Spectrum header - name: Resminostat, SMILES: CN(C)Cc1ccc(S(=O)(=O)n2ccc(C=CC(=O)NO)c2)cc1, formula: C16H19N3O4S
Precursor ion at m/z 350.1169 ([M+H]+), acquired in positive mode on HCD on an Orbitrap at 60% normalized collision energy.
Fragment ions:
m/z (Th):
90.0464 181.0890 135.1044 89.0386 180.0813 58.0652 134.0965 167.0733 120.0809 168.0811 91.0542 209.0840 120.0445 223.0873 44.0496 66.0464
RelativeIntensity:
100 81 68 62 59 40 38 36 33 30 25 25 21 21 16 16
